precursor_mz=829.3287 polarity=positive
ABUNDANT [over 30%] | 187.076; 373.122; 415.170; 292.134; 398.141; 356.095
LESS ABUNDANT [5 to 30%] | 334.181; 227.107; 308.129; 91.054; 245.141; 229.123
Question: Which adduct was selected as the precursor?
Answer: [2M+H]+
Question: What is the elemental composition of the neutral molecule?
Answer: C22H26N2O4S
Question: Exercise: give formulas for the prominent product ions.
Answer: 356.095 C19H18NO4S+; 334.181 C22H24NO2+; 292.134 C19H18NO2+; 229.123 C15H17O2+; 227.107 C15H15O2+; 187.076 C12H11O2+; 91.054 C7H7+
Question: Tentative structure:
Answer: c12cc(C(C)C)ccc1OCCC21CC1C(=O)NCc1ccc(S(N)(=O)=O)cc1
Question: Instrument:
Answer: Bruker timsTOF Pro 2
Question: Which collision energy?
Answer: 60 eV
Question: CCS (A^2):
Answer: 270.4
